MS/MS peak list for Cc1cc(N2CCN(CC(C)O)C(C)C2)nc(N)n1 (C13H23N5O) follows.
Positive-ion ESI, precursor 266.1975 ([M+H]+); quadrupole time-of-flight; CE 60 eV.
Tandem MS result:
67.030 27
82.053 29
83.060 38
95.061 9 <C5H7N2+>
106.066 7
107.061 10
108.056 54 <C5H6N3+>
109.064 37 <C7H9O+>
109.076 8 <C6H9N2+>
123.093 9 <C7H11N2+>
124.075 19 <C7H10NO+>
124.087 22
125.081 11 <C5H9N4+>
134.071 11 <C7H8N3+>
137.082 100 <C6H9N4+>
138.103 9
149.082 27 <C7H9N4+>
151.098 40 <C7H11N4+>
165.114 18 <C8H13N4+>
191.129 9 <C10H15N4+>
Collision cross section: 167.8
